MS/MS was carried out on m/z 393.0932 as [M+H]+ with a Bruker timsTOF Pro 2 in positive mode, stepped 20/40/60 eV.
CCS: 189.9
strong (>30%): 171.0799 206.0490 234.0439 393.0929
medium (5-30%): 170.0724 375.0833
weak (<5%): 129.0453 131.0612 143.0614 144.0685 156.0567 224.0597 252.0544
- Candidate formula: C18H15ClF2N4O2
- Structure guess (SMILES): c1cc(Cl)c(C(=O)Nc2cc(F)c(OC)cc2F)nc1-n1nc(C)cc1C
- Exam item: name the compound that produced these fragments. 3-chloro-N-(2,5-difluoro-4-methoxyphenyl)-6-(3,5-dimethyl-1H-pyrazol-1-yl)pyridine-2-carboxamide
